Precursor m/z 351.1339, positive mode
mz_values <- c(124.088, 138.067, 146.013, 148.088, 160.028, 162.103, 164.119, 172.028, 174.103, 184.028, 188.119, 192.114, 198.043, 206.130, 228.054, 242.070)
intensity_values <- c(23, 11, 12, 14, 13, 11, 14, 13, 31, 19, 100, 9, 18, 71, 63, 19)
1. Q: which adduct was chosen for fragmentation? [M+H]+
2. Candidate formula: C15H19ClN6O2
3. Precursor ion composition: C15H20ClN6O2+
4. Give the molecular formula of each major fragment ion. 242.070 C10H13ClN3O2+, 228.054 C9H11ClN3O2+, 198.043 C8H9ClN3O+, 184.028 C7H7ClN3O+, 124.088 C6H10N3+
5. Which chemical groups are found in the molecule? methoxy; pyrimidine; aryl chloride
6. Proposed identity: 5-chloro-N-{[(2R,5S)-5-(3-cyclopropyl-1H-1,2,4-triazol-5-yl)oxolan-2-yl]methyl}-2-methoxypyrimidin-4-amine
7. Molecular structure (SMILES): COc1ncc(Cl)c(NCC2CCC(c3nc(C4CC4)n[nH]3)O2)n1
8. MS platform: Bruker timsTOF Pro 2
9. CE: 40 eV
10. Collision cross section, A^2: 177.4
